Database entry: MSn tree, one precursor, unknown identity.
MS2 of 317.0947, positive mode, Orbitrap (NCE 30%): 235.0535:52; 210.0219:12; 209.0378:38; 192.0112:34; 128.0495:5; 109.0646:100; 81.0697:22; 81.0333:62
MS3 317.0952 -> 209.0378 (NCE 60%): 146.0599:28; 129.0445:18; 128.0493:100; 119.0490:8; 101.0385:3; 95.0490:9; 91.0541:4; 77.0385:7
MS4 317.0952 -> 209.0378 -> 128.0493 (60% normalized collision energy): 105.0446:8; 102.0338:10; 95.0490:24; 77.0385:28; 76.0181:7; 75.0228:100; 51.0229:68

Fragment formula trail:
C16H17N2O3S+ -(C7H8O)-> C9H9N2O2S+ -(H3NO2S)-> C9H6N+
Adduct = [M+H]+
Formula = C16H16N2O3S
Smiles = CC(Cc1ccoc1)NS(=O)(=O)c1cccc2cccnc12
